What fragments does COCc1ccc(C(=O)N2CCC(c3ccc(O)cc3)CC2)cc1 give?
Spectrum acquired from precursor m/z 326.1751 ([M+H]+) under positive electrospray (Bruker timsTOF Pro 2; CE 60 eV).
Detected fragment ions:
77.0401 / 5; 89.0396 / 100; 91.0551 / 10; 105.0712 / 3; 107.0506 / 18; 118.0420 / 4; 119.0494 / 3; 121.0654 / 5; 131.0500 / 2; 146.0604 / 3; 146.0729 / 2; 149.0612 / 24
CCS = 188.2
